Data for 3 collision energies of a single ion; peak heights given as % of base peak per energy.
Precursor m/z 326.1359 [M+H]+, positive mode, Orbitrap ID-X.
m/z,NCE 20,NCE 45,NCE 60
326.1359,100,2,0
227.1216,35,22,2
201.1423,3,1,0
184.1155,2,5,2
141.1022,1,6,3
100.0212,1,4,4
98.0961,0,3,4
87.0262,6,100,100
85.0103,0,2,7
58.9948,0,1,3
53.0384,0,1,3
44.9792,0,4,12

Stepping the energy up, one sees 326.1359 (C15H24N3OS2+) lose its lead to 87.0262 (C4H7S+).
Identify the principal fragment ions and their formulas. 227.1216 C11H19N2OS+; 87.0262 C4H7S+; 44.9792 CHS+. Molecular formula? C15H23N3OS2. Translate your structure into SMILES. O=C(NCC1CCN(C2CCSC2)CC1)Nc1cccs1.
